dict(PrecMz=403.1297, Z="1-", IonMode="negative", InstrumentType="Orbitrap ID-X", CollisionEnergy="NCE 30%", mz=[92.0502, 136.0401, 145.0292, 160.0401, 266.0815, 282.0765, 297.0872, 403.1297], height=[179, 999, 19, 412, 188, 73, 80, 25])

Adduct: [M-H]-
Neutral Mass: 404.1372
Precursor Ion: C23H19N2O5-
Fragments: 297.0872 C16H13N2O4-; 266.0815 C16H12NO3-; 160.0401 C9H6NO2-; 136.0401 C7H6NO2-; 92.0502 C6H6N-
Formula: C23H20N2O5
Rdbe: 15
Class: Organic acids and derivatives > Carboxylic acids and derivatives > Amino acids, peptides, and analogues
Groups: carboxylic acid, amide, phenol, benzene ring
Name: bentiromide
Smiles: O=C(Nc1ccc(C(=O)O)cc1)C(Cc1ccc(O)cc1)NC(=O)c1ccccc1
